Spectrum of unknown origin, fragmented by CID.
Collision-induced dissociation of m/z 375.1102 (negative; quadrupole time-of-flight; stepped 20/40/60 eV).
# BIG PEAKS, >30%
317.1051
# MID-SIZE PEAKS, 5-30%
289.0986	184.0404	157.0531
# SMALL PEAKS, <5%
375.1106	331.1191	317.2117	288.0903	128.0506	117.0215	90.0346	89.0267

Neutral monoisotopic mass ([M-H]-): 375.1102 + 1.0073 = 376.1175 Da
A 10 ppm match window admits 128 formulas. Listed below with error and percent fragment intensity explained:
C20H16N4O4 +0.9 ppm, 99%
C13H16N10O2S -1.0 ppm, 99%
C10H14F2N10O4 +1.9 ppm, 99%
Tie-break: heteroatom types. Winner C20H16N4O4 (+0.9 ppm, RDBE 15); runner-up C13H16N10O2S needs more element kinds.
Main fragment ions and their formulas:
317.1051 C18H13N4O2-, loss of C2H2O2
184.0404 C11H6NO2-, loss of C9H9N3O2
157.0531 C8H5N4-, loss of C12H10O4
Result: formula C20H16N4O4, SMILES Cn1nnc2cc(C(=O)Nc3ccc(OCC(=O)O)c4ccccc34)ccc21
